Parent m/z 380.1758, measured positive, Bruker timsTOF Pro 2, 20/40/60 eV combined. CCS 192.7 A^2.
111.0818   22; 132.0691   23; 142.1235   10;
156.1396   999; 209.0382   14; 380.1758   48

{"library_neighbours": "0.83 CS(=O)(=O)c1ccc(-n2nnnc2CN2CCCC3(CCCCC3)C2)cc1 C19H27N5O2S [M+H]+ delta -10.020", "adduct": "[M+H]+", "neutral_mass": "379.1678", "candidate_formulas": "C12H28F2N3O6P (+0.4 ppm), C17H25N5O3S (+1.9 ppm), C14H24ClF2N7O (-3.6 ppm), C12H25F4N5O2S (+5.3 ppm); 75 CHNOPSFCl formulas within 10 ppm", "formula": "C17H25N5O3S", "precursor_ion": "C17H26N5O3S+", "fragments": "156.1396 C9H18NO+", "smiles": "CCC1(CO)CCCN(Cc2nnnn2-c2ccc(S(C)(=O)=O)cc2)C1"}
